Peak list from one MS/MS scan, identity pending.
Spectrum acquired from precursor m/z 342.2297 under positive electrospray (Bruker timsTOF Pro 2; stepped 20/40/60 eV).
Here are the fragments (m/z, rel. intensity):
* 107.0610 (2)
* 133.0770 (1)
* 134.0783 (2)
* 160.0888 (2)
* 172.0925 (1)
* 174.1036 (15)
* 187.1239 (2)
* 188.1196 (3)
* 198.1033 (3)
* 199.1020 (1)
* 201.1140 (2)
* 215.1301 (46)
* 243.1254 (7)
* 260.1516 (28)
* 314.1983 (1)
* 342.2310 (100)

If [M+H]+ is correct, the neutral compound is 342.2297 - 1.0073 = 341.2224 Da.
Within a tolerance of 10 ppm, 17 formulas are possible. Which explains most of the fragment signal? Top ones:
C16H28FN5O2 -0.8 ppm, 6%
C11H29ClFN9 +1.7 ppm, 6%
C19H27N5O +2.5 ppm, 92%
C19H35NS2 +3.9 ppm, 31%
C11H31N7O3S +4.4 ppm, 76%
Note: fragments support C19H27N5O best. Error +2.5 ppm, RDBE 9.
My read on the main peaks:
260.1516 C13H18N5O+, loss of C6H10
243.1254 C13H15N4O+, loss of C6H13N
215.1301 C12H15N4+, loss of C7H13NO
188.1196 C11H14N3+, loss of C8H14N2O
174.1036 C10H12N3+, loss of C9H16N2O
Structural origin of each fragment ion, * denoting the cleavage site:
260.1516 *NC(=O)Cc1c(C)nn(-c2nc(C)cc(C)n2)c1C
243.1254 *C(=O)Cc1c(C)nn(-c2nc(C)cc(C)n2)c1C
215.1301 *Cc1c(C)nn(-c2nc(C)cc(C)n2)c1C
The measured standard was 2-[1-(4,6-dimethylpyrimidin-2-yl)-3,5-dimethyl-1H-pyrazol-4-yl]-N-(1-ethylcyclobutyl)acetamide (C19H27N5O), SMILES CCC1(NC(=O)Cc2c(C)nn(-c3nc(C)cc(C)n3)c2C)CCC1.
